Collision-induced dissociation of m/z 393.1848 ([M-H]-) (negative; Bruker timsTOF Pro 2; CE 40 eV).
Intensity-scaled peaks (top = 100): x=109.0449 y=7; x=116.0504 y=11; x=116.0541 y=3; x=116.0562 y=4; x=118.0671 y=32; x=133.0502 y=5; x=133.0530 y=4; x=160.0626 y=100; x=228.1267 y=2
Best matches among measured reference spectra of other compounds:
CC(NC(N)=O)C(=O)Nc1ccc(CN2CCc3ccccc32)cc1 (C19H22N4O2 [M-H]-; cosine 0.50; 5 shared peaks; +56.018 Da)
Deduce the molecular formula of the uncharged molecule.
C21H23FN6O
Determine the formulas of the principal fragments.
160.0626 C7H6N5-, 116.0504 C8H6N-, 109.0449 C7H6F-
Compound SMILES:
O=C(NCCc1ccccc1F)C1CCN(c2cncc(-n3cccn3)n2)CC1
Name:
N-[2-(2-fluorophenyl)ethyl]-1-[6-(1H-pyrazol-1-yl)pyrazin-2-yl]piperidine-4-carboxamide
